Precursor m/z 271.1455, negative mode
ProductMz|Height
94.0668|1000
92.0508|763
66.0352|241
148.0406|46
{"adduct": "[M-H]-", "formula": "C16H20N2O2", "smiles": "CCOc1cc(NC(=O)C2(C#N)CCCC2)ccc1C", "instrument": "Bruker timsTOF Pro 2", "collision_energy": "40 eV", "ccs": "173.9"}
